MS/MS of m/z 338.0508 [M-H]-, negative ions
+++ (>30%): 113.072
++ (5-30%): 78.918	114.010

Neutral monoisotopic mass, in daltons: 339.0582. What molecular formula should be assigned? C14H18BrN3O2. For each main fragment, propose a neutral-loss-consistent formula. 113.072 C5H9N2O-; 78.918 Br-. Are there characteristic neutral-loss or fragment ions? 78.918 = bromide. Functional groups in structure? lactam, urea, benzene ring, aryl bromide. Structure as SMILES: Cc1ccc(Br)c(CNC(=O)N2CCNC(=O)CC2)c1. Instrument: Bruker timsTOF Pro 2. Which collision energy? 40 eV. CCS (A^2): 172.8.
